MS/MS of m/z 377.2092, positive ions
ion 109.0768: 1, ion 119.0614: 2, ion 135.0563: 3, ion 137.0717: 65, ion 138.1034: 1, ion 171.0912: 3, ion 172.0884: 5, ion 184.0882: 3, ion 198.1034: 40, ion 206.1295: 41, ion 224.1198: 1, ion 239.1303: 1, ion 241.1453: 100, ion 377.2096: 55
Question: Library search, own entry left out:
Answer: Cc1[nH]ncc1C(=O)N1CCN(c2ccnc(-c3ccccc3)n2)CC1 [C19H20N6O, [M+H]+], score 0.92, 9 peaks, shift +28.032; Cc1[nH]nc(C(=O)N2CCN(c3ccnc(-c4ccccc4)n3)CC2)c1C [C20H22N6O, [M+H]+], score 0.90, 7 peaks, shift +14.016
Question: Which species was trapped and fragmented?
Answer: [M+H]+
Question: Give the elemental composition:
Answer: C21H24N6O
Question: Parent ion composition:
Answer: C21H25N6O+
Question: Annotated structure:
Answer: CC(C)c1[nH]ncc1C(=O)N1CCN(c2ccnc(-c3ccccc3)n2)CC1
Question: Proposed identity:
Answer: 2-phenyl-4-{4-[5-(propan-2-yl)-1H-pyrazole-4-carbonyl]piperazin-1-yl}pyrimidine
Question: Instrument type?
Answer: Bruker timsTOF Pro 2
Question: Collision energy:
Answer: 40 eV
Question: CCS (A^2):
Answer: 200.7
